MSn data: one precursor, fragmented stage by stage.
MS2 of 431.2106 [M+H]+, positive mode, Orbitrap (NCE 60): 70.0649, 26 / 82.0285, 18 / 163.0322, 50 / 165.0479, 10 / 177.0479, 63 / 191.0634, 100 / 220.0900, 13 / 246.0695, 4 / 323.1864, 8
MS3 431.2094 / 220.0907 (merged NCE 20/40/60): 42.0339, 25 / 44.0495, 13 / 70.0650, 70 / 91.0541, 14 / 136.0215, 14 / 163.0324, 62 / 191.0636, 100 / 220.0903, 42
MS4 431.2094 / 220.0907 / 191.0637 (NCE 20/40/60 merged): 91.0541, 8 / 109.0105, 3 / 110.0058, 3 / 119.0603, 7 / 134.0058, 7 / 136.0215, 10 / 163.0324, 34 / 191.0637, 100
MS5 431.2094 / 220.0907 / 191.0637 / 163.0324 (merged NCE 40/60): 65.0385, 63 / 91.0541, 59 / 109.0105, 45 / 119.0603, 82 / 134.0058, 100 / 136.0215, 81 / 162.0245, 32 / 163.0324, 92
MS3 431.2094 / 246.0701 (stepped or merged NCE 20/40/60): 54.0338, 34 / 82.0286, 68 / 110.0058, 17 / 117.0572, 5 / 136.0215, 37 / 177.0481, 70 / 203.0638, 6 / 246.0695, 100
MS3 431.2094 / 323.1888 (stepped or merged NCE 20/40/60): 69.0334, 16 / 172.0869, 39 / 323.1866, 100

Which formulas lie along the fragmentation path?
C22H31N4O3S+, minus C11H17NO3 gives C11H14N3S+, minus CH3N gives C10H11N2S+, minus C2H4 gives C8H7N2S+
C22H31N4O3S+, minus C10H19NO2 gives C12H12N3OS+
{"formula": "C22H30N4O3S", "smiles": "C1(C(=O)OCC)CCC(CNC(=O)N2CCCn3nc(-c4cccs4)cc3C2)CC1"}
